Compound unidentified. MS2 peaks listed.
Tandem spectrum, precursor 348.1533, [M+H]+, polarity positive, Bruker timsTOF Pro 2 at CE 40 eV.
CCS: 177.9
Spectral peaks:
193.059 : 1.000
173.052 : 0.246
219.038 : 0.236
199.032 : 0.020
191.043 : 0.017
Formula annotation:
C15H20F3N3O3
Molecular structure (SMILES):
C(n1cccc(NC(=O)NC(C)C2CCOCC2)c1=O)C(F)(F)F
